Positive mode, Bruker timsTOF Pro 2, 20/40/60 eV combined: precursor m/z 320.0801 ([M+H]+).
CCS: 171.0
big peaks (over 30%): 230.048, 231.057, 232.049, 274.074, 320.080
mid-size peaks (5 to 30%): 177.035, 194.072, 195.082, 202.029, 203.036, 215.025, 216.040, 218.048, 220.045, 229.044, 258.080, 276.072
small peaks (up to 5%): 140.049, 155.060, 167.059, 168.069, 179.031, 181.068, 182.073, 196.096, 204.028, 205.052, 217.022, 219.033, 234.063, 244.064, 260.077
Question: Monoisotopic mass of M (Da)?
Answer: 319.0724
Question: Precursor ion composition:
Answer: C15H15ClN3O3+
Question: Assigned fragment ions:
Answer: 274.074 C14H13ClN3O+; 230.048 C12H9ClN3+; 218.048 C11H9ClN3+
Question: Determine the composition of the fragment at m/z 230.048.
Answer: C12H9ClN3+
Question: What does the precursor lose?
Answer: CH2O2 (formic acid (or H2O + CO)) to 274.074
Question: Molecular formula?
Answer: C15H14ClN3O3
Question: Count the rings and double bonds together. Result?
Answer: 10
Question: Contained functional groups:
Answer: carboxylic acid; alcohol; aniline nitrogen; nitrile; benzene ring; pyridine; aryl chloride
Question: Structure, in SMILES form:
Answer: Cc1cc(Cl)c2ncc(C#N)c(NCC(C)(O)C(=O)O)c2c1
Question: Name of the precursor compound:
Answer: 3-[(8-chloro-3-cyano-6-methylquinolin-4-yl)amino]-2-hydroxy-2-methylpropanoic acid
